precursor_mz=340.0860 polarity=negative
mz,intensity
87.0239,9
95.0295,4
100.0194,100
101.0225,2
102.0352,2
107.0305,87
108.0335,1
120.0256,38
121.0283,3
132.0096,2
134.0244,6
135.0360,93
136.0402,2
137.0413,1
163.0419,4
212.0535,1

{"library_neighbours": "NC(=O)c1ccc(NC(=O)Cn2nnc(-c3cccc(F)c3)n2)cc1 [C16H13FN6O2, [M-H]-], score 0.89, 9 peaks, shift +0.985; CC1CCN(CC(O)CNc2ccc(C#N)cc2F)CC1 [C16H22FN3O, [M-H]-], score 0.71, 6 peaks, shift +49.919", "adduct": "[M-H]-", "candidate_formulas": "C11H15F4N5OS (-0.2 ppm), C13H21F2NO3S2 (+0.5 ppm), C16H12FN5O3 (+2.5 ppm), C11H21ClFN5S2 (+6.4 ppm), C11H19NO11 (-7.4 ppm); 78 CHNOPSFCl formulas within 10 ppm", "formula": "C16H12FN5O3", "fragments": "134.0244 C7H4NO2-, 100.0194 C7H2N-, 87.0239 C7H3-", "smiles": "O=C(Cn1nnc(-c2ccc(F)cc2)n1)Nc1ccc2c(c1)OCO2", "instrument": "Bruker timsTOF Pro 2", "collision_energy": "60 eV", "ccs": "184.6"}
